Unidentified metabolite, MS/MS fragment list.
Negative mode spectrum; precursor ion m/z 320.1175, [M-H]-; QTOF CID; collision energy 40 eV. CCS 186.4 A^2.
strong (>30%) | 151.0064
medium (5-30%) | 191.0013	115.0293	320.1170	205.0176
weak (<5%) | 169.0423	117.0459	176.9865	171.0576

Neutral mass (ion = [M-H]-): 320.1175 + 1.0073 = 321.1248 Da.
Elemental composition C16H20ClN3O2 (+1.2 ppm, RDBE 8), picked from 45 formulas within 10 ppm.
Explaining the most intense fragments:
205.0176 C10H6ClN2O-, loss of C6H13NO
191.0013 C9H4ClN2O-, loss of C7H15NO
151.0064 C7H4ClN2-, loss of C9H15NO2
115.0293 C7H3N2-, loss of C9H16ClNO2
Structural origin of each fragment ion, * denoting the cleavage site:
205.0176 *CCC(=O)Nc1ccc(C#N)c(Cl)c1
191.0013 *CC(=O)Nc1ccc(C#N)c(Cl)c1
151.0064 *Nc1ccc(C#N)c(Cl)c1
115.0293 *Nc1ccc(C#N)c(*)c1
Record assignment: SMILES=C1CC(CO)CCN1CCC(=O)Nc1ccc(C#N)c(Cl)c1; formula=C16H20ClN3O2
